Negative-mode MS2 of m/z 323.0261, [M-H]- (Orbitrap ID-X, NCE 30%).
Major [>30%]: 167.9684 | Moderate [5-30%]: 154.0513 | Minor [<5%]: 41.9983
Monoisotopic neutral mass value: 324.0335
Formula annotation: C14H13ClN2O3S
Assign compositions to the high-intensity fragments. 167.9684 C7H3ClNS-, 154.0513 C7H8NO3-
SMILES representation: C1CCC(C(=O)O)N(C(=O)c2sc3ncccc3c2Cl)C1
